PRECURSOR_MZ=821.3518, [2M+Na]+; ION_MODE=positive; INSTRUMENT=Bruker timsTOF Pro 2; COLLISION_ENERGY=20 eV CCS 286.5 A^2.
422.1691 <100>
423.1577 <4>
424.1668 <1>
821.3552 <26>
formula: C22H21N7O
fragments: 422.1691 C22H21N7NaO+
